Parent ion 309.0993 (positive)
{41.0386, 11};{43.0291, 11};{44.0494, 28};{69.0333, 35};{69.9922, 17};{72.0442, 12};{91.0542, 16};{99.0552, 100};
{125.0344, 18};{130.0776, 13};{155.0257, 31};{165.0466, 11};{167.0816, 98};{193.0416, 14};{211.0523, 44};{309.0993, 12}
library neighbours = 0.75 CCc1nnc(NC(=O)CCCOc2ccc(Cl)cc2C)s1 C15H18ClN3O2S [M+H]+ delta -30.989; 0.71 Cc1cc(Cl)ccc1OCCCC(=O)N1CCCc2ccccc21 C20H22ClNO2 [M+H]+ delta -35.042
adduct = [M+H]+
neutral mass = 308.0928
formula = C15H17ClN2O3
fragments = 211.0523 C11H12ClO2+; 167.0816 C8H11N2O2+; 155.0257 C8H8ClO+; 125.0344 C5H5N2O2+; 99.0552 C4H7N2O+; 91.0542 C7H7+; 69.0333 C4H5O+; 44.0494 C2H6N+
groups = amide; benzene ring; aryl chloride
smiles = Cc1cc(NC(=O)CCCOc2ccc(Cl)cc2C)no1
instrument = Orbitrap ID-X, MSn scans merged into one pseudo-MS2
collision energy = NCE 15/20/40/60 merged
